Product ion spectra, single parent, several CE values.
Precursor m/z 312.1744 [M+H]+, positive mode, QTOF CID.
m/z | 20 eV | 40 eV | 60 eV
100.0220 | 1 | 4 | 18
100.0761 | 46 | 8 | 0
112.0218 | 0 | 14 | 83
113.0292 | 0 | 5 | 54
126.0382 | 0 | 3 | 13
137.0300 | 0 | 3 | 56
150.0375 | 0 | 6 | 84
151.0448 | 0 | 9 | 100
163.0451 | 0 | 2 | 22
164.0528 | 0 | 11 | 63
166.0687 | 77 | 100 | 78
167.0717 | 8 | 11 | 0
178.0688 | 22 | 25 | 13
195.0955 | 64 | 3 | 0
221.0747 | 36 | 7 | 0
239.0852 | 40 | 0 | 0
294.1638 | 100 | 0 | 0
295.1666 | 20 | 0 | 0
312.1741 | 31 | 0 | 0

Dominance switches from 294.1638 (C15H24N3OS+) to 151.0448 (C8H9NS+) across the collision energy range.
{"fragments": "294.1638 C15H24N3OS+, 239.0852 C11H15N2O2S+, 221.0747 C11H13N2OS+, 195.0955 C10H15N2S+, 178.0688 C10H12NS+, 166.0687 C9H12NS+, 164.0528 C9H10NS+, 163.0451 C9H9NS+", "formula": "C15H25N3O2S", "smiles": "Cc1csc(CC2(O)CCN(C(=O)N(C)C(C)C)CC2)n1"}
